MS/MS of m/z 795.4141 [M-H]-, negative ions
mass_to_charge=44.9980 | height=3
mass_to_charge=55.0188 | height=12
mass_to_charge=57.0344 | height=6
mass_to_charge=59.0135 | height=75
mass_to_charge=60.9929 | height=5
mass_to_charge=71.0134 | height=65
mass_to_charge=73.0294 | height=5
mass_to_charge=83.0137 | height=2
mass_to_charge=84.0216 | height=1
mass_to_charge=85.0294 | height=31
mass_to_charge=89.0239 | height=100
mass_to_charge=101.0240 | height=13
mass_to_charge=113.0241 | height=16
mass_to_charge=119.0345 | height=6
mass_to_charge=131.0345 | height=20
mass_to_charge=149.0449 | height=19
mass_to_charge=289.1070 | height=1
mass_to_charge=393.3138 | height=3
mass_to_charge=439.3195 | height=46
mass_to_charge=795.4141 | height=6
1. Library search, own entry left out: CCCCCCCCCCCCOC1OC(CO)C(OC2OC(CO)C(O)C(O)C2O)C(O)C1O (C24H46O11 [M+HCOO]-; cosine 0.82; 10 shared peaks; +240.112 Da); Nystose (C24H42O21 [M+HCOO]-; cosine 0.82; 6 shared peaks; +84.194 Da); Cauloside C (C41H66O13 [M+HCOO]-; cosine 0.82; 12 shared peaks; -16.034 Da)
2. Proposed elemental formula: C41H64O15
3. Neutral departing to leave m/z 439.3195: C12H20O12
4. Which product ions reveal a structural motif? 113.0241 = hexuronic-acid or hexose ring fragment; 59.0135 = acetate or sugar cross-ring ion
5. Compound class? Prenol lipids / Terpene glycosides
6. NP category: Terpenoids; Triterpenoids; Oleanane triterpenoids
7. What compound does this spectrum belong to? Dianchinenoside B
8. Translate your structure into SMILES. CC1(C)CCC2(C(=O)OC3OC(CO)C(O)C(O)C3O)C(O)CC3(C)C(=CCC4C5(C)CCC(OC6OCC(O)C(O)C6O)C(C)(C(=O)O)C5CCC43C)C2C1
9. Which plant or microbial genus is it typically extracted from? Dianthus
10. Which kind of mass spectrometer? Orbitrap ID-X, MSn scans merged into one pseudo-MS2
11. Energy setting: merged NCE 20/30/40/60
